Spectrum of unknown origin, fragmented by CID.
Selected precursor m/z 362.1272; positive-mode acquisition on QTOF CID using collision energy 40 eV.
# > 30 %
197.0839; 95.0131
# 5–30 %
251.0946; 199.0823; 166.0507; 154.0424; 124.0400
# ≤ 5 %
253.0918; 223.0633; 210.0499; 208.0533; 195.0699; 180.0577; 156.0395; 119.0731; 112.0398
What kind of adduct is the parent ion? [M+H]+
Major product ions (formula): 197.0839 C10H14ClN2+, 124.0400 C6H6NO2+, 95.0131 C5H3O2+
Loss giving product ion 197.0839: C8H7NO3
Elemental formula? C18H20ClN3O3
From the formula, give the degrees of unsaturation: 10
Please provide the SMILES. O=C(NCCC(=O)N1CCN(c2ccc(Cl)cc2)CC1)c1ccoc1
